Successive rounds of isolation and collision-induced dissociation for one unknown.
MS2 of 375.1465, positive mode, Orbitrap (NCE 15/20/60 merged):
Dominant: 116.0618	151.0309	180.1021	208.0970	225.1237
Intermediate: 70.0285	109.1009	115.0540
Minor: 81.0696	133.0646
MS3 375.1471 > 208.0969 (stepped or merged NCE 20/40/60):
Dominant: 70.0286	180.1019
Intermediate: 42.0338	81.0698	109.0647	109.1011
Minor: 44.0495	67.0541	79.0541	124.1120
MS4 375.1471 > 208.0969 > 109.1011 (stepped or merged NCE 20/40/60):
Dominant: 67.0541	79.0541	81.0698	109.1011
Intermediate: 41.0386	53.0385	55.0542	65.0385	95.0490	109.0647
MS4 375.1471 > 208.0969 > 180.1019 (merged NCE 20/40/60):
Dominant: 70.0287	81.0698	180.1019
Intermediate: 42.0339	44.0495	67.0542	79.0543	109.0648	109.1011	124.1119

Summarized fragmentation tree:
C20H24ClN2O3+ -(C9H10ClN)-> C11H14NO3+ -(CO)-> C10H14NO2+
adduct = [M+H]+
formula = C20H23ClN2O3
smiles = CC(C(=O)NC1CCc2cc(Cl)ccc21)N1C(=O)C2CCCCC2C1=O
name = N-(5-chloro-2,3-dihydro-1H-inden-1-yl)-2-(1,3-dioxo-octahydro-1H-isoindol-2-yl)propanamide
